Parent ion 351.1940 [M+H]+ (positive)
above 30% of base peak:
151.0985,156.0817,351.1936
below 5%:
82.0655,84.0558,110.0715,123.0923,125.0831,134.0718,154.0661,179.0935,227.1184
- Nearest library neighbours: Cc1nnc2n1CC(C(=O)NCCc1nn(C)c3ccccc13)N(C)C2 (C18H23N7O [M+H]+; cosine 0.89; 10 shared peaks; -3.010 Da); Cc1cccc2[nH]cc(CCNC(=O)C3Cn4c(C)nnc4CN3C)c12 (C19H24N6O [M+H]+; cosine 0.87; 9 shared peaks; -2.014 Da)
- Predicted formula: C19H22N6O
- Main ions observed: 179.0935 C8H11N4O+, 156.0817 C11H10N+, 154.0661 C11H8N+, 151.0985 C7H11N4+, 110.0715 C5H8N3+
- What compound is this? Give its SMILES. Cc1nnc2n1CC(C(=O)NCCc1cccc3cccnc13)N(C)C2
- Which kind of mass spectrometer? Bruker timsTOF Pro 2
- Which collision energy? stepped 20/40/60 eV
- Collision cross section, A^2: 177.1
